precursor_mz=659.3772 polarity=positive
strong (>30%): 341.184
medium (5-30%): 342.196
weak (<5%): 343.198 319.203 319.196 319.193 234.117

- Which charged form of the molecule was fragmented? [2M+Na]+
- what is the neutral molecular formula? C18H26N2O3
- Instrument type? Bruker timsTOF Pro 2
- Which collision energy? 20 eV
- CCS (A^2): 258.3
